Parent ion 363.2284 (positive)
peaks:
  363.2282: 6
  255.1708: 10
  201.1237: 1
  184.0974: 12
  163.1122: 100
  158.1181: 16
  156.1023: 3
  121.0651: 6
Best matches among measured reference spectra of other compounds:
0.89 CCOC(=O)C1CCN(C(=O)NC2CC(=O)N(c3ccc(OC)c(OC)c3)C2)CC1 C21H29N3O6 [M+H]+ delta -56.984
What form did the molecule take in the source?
[M+H]+
Composition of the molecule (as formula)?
C20H30N2O4
Exercise: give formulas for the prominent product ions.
255.1708 C13H23N2O3+, 184.0974 C9H14NO3+, 163.1122 C11H15O+, 158.1181 C8H16NO2+, 121.0651 C8H9O+
In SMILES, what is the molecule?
CCOC(=O)C1CCN(C(=O)NC(c2ccc(OC)cc2)C(C)C)CC1
MS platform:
Bruker timsTOF Pro 2
CE:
20 eV
Collision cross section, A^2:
192.6
